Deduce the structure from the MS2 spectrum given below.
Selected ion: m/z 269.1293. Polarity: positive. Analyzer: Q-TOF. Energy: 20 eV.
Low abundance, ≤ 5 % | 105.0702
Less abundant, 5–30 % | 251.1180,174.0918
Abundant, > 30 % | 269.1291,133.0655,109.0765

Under [M+H]+, neutral M equals 269.1293 - 1.0073 = 268.1220 Da.
Tolerance 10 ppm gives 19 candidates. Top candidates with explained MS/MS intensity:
C13H17FN2O3 -1.1 ppm, 96%
C7H18FN6O2P +2.7 ppm, 100%
C16H16N2O2 +3.2 ppm, 100%
C11H17ClN6 +6.3 ppm, 96%
C9H13FN8O +8.9 ppm, 100%
Equal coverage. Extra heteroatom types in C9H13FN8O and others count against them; C16H16N2O2 stands (+3.2 ppm, RDBE 10).
Assigned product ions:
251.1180 C16H15N2O+, loss of water (H2O)
174.0918 C11H12NO+, loss of C5H5NO
133.0655 C9H9O+, loss of C7H8N2O
109.0765 C6H9N2+, loss of C10H8O2
Give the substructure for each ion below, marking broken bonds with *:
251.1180 *CCC(C(=O)N(C)c1ccccn1)c1ccccc1*
133.0655 *C1CCOc2ccccc21
109.0765 *N(C)c1ccccn1
Confirmed: CN(C(=O)C1CCOc2ccccc21)c1ccccn1 (C16H16N2O2).
